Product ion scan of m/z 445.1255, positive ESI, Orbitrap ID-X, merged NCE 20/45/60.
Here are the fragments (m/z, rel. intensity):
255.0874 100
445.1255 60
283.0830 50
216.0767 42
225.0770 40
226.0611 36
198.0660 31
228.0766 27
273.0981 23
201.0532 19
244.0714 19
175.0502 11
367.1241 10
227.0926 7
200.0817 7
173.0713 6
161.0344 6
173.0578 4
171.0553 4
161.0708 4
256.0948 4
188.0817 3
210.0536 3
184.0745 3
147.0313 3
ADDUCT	[M+H]+
FORMULA	C22H16N6O5
SMILES	COc1ccc(-n2ncc3c(=O)n(Cc4nc(-c5ccc6c(c5)OCO6)no4)cnc32)cc1
